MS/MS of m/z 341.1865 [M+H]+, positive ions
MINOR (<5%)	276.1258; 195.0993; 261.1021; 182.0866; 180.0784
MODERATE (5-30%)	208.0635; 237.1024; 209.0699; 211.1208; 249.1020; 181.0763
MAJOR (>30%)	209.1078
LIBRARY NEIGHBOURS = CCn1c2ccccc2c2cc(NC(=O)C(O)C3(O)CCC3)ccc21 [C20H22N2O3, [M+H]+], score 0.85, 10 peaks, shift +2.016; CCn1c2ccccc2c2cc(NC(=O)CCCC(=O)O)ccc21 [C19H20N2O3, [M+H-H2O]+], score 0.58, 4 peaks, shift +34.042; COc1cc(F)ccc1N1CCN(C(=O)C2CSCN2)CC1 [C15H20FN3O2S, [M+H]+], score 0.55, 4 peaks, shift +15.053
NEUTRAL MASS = 340.1787
FORMULA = C20H24N2O3
PRECURSOR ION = C20H25N2O3+
SMILES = CCn1c2ccccc2c2cc(NC(=O)C(O)C(C)(O)CC)ccc21
INSTRUMENT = Bruker timsTOF Pro 2
COLLISION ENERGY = 40 eV
CCS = 189.6
